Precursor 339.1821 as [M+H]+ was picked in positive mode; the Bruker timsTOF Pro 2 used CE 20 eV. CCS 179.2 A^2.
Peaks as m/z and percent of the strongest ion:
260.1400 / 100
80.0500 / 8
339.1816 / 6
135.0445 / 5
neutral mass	338.1743
formula	C19H22N4O2
smiles	C1CC(c2noc(-c3ccccc3OC)n2)CCN1Cc1cc[nH]c1
name	4-[5-(2-methoxyphenyl)-1,2,4-oxadiazol-3-yl]-1-[(1H-pyrrol-3-yl)methyl]piperidine
